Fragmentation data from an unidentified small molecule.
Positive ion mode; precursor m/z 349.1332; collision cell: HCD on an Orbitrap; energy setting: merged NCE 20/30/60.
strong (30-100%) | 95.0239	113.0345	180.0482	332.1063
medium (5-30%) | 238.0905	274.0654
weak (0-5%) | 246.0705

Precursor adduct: [M+H]+
Neutral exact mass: 348.1256
Product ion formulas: 332.1063 C16H18N3O3S+, 274.0654 C13H12N3O2S+, 238.0905 C12H16NO2S+, 180.0482 C9H10NOS+, 95.0239 C4H3N2O+
Molecular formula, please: C16H20N4O3S
Substructures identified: amide; thiophene; pyrazole
Give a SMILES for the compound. CC1(C)Cc2c(sc(NC(=O)c3ccn[nH]3)c2C(N)=O)C(C)(C)O1
